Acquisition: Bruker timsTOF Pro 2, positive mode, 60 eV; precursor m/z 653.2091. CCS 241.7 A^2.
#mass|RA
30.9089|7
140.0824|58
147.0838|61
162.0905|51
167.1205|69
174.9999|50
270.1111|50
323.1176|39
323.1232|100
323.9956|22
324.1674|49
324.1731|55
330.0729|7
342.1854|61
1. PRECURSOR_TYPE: [2M+Na]+
2. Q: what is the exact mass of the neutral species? 315.1107
3. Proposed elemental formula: C17H17NO5
4. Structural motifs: carboxylic acid, amide, methoxy, benzene ring, furan
5. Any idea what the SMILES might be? COc1ccc2c(c1)CN(C(=O)c1ccoc1CC(=O)O)CC2
